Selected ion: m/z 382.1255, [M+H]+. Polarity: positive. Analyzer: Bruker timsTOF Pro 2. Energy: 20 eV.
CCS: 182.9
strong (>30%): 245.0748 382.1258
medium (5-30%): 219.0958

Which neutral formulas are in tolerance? C17H23N3O3S2 (+0.4 ppm), C13H27F3NO2PS2 (+2.4 ppm), C11H25FNO10P (-4.7 ppm); 125 CHNOPSFCl formulas within 10 ppm. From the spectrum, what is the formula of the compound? C17H23N3O3S2. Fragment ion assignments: 245.0748 C13H13N2OS+; 219.0958 C12H15N2S+. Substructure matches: sulfone, urea, benzene ring, piperidine, thiazole. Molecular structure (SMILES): CC(CS(C)(=O)=O)NC(=O)N1CCC(c2nc3ccccc3s2)CC1.
